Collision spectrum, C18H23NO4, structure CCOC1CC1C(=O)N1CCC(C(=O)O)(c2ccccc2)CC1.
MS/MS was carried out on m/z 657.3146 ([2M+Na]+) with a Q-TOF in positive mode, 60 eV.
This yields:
strong (>30%): 340.1516
medium (5-30%): 272.1297
weak (<5%): 296.1607 210.0746 206.1183 266.1143 147.1172
CCS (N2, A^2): 242.5
